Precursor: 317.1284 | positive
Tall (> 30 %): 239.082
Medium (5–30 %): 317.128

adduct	[M+H]+
neutral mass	316.1212
candidate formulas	C20H16N2O2 (-0.2 ppm), C13H26Cl2O4 (+1.0 ppm), C10H14F2N8O2 (+1.1 ppm), C15H19F3N2S (-3.1 ppm), C14H22Cl2N4 (-3.3 ppm); 27 CHNOPSFCl formulas within 5 ppm
formula	C20H16N2O2
fragments	239.082 C14H11N2O2+
groups	nitrile; benzene ring; pyridine
smiles	Cc1c(C#N)c(O)c(Cc2ccccc2)c(=O)n1-c1ccccc1
instrument	Orbitrap ID-X
collision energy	NCE 30%
